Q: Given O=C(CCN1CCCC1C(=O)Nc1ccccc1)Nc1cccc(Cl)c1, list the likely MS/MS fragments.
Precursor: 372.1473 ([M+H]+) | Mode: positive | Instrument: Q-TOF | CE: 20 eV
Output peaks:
70.0653, 7 [C4H8N+]
203.1184, 76 [C12H15N2O+]
251.0947, 100 [C13H16ClN2O+]
372.1474, 46 [C20H23ClN3O2+]
Ion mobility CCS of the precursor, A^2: 190.8
